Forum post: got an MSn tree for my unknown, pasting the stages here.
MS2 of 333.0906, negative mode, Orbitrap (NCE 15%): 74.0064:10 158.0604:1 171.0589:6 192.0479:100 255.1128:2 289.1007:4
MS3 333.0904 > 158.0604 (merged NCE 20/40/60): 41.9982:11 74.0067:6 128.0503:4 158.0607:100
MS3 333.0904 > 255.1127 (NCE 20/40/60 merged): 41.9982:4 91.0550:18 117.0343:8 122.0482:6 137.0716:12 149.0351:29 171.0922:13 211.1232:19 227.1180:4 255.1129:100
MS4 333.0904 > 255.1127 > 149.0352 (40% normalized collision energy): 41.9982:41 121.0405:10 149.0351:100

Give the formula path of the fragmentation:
C16H17N2O4S- -(C6H9NO3S)-> C10H8NO-
C16H17N2O4S- -(CH2O2S)-> C15H15N2O2- -(C8H10)-> C7H5N2O2-
State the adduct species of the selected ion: [M-H]-
Which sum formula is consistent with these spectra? C16H18N2O4S
Top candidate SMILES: CC1(C)SC2C(NC(=O)Cc3ccccc3)C(=O)N2C1C(=O)O
Molecule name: penicillin g
Reported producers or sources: Penicillium chrysogenum, Penicillium rubrum
